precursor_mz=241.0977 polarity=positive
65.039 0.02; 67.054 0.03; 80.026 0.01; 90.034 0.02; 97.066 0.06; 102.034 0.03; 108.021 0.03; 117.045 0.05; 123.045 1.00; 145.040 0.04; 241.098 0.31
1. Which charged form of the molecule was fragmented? [M+H]+
2. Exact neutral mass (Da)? 240.0899
3. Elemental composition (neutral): C14H12N2O2
4. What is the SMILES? CCc1ccc(C(=O)Nc2ccc(C#N)cc2)o1
5. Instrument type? Bruker timsTOF Pro 2
6. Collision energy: 20/40/60 eV combined
7. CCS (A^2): 160.5
